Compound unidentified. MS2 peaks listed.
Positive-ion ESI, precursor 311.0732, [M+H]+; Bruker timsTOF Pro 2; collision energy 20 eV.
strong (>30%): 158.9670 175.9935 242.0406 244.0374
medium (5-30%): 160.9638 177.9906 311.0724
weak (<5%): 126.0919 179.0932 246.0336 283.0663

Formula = C13H15ClN4OS
Smiles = Cc1csc(C(=O)NC2CC(Cn3ccnn3)C2)c1Cl
